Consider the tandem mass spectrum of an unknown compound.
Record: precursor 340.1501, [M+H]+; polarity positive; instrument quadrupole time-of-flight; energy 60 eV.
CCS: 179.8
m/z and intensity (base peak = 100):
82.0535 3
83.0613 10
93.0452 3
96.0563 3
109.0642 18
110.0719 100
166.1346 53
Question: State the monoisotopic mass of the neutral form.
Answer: 339.1417
Question: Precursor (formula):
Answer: C16H23FN3O2S+
Question: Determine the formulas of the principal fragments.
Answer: 93.0452 C5H5N2+; 83.0613 C4H7N2+; 82.0535 C4H6N2+
Question: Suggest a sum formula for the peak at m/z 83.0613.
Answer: C4H7N2+
Question: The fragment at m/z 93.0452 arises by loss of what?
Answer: C11H18FNO2S
Question: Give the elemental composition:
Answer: C16H22FN3O2S
Question: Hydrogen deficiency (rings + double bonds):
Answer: 7
Question: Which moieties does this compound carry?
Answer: aniline nitrogen, sulfonamide, benzene ring, pyrazole, aryl fluoride
Question: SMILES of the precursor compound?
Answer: Cc1cc(F)cc(S(=O)(=O)Nc2cc(CC(C)(C)C)nn2C)c1
